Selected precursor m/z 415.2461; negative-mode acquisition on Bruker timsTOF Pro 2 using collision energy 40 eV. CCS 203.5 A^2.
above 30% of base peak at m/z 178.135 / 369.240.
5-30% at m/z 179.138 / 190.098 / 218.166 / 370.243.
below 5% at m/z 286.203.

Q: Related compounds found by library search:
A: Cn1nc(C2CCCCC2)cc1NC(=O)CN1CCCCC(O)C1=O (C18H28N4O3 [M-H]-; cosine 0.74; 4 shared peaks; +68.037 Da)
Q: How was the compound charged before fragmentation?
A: [M+HCOO]-
Q: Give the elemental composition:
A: C20H30N6O
Q: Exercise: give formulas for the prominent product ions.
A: 369.240 C20H29N6O-; 286.203 C16H24N5-; 218.166 C13H20N3-; 190.098 C10H12N3O-; 178.135 C10H16N3-
Q: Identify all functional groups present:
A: lactam, pyrazole, pyrimidine
Q: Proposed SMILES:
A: n1c(NC2CCC(=O)NC2c2cnn(CC)c2)cc(C(C)C)nc1C(C)C
Q: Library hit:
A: (5R,6S)-5-{[2,6-bis(propan-2-yl)pyrimidin-4-yl]amino}-6-(1-ethyl-1H-pyrazol-4-yl)piperidin-2-one
